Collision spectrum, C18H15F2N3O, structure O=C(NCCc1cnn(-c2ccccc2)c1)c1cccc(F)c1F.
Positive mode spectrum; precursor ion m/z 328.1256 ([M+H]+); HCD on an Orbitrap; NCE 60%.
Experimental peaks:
{68.0493, 124} {91.0540, 37} {95.0489, 314} {104.0492, 292} {105.0445, 62} {115.0540, 37} {117.0697, 74} {130.0650, 141} {141.0145, 1000}[C7H3F2O+] {141.0259, 154} {143.0728, 63} {144.0806, 171} {145.0646, 37} {155.0601, 74}[C10H7N2+] {156.0680, 99}[C10H8N2+] {171.0917, 336}[C11H11N2+]
